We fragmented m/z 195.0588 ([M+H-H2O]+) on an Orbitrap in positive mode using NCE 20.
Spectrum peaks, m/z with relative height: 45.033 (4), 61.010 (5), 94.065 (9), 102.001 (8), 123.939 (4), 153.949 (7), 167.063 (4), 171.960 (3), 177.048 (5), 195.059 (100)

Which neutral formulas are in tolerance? C9H12N2O2S (+0.7 ppm), C8H14ClFO3 (+2.5 ppm), C7H14FO4P (+3.4 ppm); 7 CHNOPSFCl formulas within 5 ppm. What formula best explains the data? C9H12N2O2S. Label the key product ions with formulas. 177.048 C9H9N2S+; 167.063 C8H11N2S+; 94.065 C6H8N+. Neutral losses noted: H2O (water) to 177.048, CO (carbon monoxide) to 167.063. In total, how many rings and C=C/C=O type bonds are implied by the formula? 5. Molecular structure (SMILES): O=C(O)C1CCCN(c2nccs2)C1. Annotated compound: 1-(thiazol-2-yl)piperidine-3-carboxylic acid.
